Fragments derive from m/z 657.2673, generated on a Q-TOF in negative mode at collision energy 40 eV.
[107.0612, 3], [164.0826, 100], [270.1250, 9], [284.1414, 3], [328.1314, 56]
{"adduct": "[2M-H]-", "formula": "C17H19N3O4", "smiles": "Cc1ncc(C(=O)N(C)Cc2ccc(OCC(=O)O)cc2)c(C)n1"}
